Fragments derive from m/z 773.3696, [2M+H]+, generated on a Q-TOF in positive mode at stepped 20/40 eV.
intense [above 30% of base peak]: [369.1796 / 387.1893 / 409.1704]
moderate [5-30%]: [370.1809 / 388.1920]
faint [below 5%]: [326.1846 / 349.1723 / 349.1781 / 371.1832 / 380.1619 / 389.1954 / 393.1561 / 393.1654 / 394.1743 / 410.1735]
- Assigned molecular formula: C19H25F3N2O3
- Top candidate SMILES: C1(F)(F)CCC(O)(CNC(=O)c2cc(NC(=O)C(C)(C)C)ccc2F)CC1
